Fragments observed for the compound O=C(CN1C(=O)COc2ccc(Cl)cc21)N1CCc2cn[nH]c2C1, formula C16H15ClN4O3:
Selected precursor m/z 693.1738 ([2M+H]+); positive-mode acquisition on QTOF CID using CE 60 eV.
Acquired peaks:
95.0620: 4 C5H7N2+
124.0876: 56 C6H10N3+
196.0170: 100 C9H7ClNO2+
224.0123: 20 C10H7ClNO3+
CCS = 253.6
